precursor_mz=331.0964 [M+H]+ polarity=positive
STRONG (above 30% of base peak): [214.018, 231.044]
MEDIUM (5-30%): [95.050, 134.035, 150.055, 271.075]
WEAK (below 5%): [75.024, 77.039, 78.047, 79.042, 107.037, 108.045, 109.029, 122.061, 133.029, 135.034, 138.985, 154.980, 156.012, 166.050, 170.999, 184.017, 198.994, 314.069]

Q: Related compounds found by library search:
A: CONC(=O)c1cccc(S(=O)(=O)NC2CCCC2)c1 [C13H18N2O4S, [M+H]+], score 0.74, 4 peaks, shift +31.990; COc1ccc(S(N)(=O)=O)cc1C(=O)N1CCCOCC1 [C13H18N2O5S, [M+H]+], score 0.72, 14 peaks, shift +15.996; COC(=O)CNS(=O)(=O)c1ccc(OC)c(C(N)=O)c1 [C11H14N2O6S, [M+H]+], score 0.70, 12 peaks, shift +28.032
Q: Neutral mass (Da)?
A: 330.0886
Q: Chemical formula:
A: C13H18N2O6S
Q: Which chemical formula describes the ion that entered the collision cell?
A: C13H19N2O6S+
Q: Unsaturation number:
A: 6
Q: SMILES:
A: COc1ccc(S(=O)(=O)NC(C)(C)CC(=O)O)cc1C(N)=O
Q: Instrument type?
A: Bruker timsTOF Pro 2
Q: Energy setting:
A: stepped 20/40/60 eV
Q: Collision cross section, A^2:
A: 170.5
